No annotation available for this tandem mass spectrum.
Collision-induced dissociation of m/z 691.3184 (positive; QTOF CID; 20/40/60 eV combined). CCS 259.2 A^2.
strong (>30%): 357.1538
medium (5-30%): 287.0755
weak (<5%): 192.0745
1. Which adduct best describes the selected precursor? [2M+Na]+
2. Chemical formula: C16H22N4O4
3. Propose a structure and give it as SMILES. CCC(CC)c1cc(C(=O)N2CCOCC2c2nnc(C)o2)on1
